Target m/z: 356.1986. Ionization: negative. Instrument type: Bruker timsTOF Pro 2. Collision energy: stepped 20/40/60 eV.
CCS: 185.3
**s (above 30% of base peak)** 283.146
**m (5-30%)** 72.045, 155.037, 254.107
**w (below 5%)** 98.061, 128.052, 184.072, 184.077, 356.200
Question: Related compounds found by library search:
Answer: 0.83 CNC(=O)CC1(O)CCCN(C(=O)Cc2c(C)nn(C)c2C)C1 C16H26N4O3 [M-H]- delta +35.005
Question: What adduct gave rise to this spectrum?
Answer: [M-H]-
Question: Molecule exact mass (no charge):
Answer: 357.2052
Question: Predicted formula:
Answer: C20H27N3O3
Question: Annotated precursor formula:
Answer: C20H26N3O3-
Question: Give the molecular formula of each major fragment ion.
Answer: 283.146 C17H19N2O2-; 254.107 C15H14N2O2-; 155.037 C10H5NO-
Question: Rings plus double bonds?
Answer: 9
Question: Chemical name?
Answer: 2-{1-[2-(1-ethyl-1H-indol-3-yl)acetyl]-3-hydroxypiperidin-3-yl}-N-methylacetamide
Question: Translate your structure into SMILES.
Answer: CCn1cc(CC(=O)N2CCCC(O)(CC(=O)NC)C2)c2ccccc21
